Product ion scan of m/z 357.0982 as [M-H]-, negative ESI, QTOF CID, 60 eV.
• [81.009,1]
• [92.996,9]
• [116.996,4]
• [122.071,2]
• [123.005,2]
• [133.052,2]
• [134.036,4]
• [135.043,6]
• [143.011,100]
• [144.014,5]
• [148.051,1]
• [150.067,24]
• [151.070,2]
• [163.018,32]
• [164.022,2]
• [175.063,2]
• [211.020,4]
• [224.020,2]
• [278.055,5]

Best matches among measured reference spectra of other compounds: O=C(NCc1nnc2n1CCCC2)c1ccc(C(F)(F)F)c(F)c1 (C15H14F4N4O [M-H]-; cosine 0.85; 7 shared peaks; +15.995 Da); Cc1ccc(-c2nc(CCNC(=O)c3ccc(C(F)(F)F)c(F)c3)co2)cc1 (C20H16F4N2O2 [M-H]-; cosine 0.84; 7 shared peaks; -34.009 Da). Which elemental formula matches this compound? C15H14F4N4O2. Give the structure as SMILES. CC(C)c1n[nH]c(C(N)=O)c1NC(=O)c1cccc(C(F)(F)F)c1F.
